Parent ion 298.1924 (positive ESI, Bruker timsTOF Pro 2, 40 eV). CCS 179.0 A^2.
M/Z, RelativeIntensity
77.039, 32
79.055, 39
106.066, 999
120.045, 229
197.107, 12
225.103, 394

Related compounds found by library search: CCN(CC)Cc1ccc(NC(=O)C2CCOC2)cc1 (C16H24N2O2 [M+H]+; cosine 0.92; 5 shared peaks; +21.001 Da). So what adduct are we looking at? [M+H]+. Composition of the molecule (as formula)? C18H23N3O. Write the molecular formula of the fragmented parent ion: C18H24N3O+. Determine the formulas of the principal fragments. 225.103 C14H13N2O+, 120.045 C7H6NO+, 106.066 C7H8N+, 79.055 C6H7+, 77.039 C6H5+. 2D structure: CCN(CC)C(=O)c1ccc(NCc2cccnc2C)cc1.
